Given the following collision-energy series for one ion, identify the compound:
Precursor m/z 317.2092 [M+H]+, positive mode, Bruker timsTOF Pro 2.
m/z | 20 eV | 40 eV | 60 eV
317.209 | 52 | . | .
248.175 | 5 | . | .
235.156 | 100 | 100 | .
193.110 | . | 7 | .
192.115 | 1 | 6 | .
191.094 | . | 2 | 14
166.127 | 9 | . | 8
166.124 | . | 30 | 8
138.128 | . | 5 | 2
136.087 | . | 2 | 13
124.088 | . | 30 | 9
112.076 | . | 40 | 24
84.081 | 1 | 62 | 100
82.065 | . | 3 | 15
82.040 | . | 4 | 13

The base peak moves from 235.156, C12H19N4O+, at the lowest energy to 84.081, C5H10N+, at the highest.
Fragments	235.156 C12H19N4O+; 191.094 C9H11N4O+; 166.124 C10H16NO+; 136.087 C7H10N3+; 124.088 C6H10N3+; 112.076 C6H10NO+; 84.081 C5H10N+; 82.065 C5H8N+
Formula	C16H24N6O
Smiles	C(C1CCCN1C(=O)C(C(C)C)n1cncn1)n1cc(C)cn1
Name	3-methyl-1-{2-[(4-methyl-1H-pyrazol-1-yl)methyl]pyrrolidin-1-yl}-2-(1H-1,2,4-triazol-1-yl)butan-1-one
